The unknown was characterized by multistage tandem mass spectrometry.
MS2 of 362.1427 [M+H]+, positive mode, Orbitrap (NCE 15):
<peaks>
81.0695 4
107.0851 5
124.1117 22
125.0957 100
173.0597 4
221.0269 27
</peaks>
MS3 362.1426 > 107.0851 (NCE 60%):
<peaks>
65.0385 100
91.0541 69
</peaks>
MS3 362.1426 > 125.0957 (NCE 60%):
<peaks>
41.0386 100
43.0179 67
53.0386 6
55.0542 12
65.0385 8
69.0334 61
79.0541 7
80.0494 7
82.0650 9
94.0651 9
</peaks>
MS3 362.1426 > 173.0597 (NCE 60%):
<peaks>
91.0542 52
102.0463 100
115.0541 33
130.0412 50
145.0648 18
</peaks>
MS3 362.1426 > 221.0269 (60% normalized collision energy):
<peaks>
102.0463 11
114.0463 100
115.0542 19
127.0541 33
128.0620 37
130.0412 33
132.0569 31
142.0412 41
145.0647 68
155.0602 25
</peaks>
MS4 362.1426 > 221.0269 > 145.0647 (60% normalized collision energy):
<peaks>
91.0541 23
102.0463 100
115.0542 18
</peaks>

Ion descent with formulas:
C19H24NO4S+ -(C11H13NO4S)-> C8H11+
C19H24NO4S+ -(C11H11NO3S)-> C8H13O+
C19H24NO4S+ -(C8H15NO)-> C11H9O3S+ -(CO2S)-> C10H9O+
Question: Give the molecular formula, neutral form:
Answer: C19H23NO4S
Question: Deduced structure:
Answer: C1(C2CC2)OCCC1(C)NS(=O)(=O)c1ccc(OC)c2ccccc12
Question: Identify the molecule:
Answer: N-(2-cyclopropyl-3-methyloxolan-3-yl)-4-methoxynaphthalene-1-sulfonamide
